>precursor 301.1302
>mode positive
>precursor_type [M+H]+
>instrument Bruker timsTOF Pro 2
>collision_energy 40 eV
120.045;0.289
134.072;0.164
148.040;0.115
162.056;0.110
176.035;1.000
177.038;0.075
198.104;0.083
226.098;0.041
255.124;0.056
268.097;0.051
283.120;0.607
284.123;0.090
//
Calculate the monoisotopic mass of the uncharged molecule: 300.1222
Precursor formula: C15H17N4O3+
Interpreted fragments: 283.120 C15H15N4O2+; 176.035 C9H6NO3+; 148.040 C8H6NO2+; 134.072 C7H8N3+; 120.045 C7H6NO+
Peak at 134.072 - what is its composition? C7H8N3+
Characteristic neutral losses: H2O (water) to 283.120
What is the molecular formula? C15H16N4O3
RDB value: 10
Which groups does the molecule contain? amide, benzene ring, pyrazole
SMILES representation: C(=O)(Nc1n[nH]c(CC)c1C)c1cccc2c1oc(=O)n2C
